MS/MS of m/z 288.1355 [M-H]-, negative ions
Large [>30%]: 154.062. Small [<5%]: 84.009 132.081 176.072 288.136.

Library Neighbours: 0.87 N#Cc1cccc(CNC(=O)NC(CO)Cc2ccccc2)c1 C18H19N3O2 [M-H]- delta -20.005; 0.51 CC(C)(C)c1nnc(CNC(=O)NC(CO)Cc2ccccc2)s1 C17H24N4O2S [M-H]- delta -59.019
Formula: C15H19N3O3
Fragments: 176.072 C10H10NO2-; 154.062 C6H8N3O2-; 132.081 C9H10N-
Smiles: Cc1cc(CNC(=O)NC(CO)Cc2ccccc2)on1
Instrument: Bruker timsTOF Pro 2
Collision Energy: 20/40/60 eV combined
Ccs: 172.0
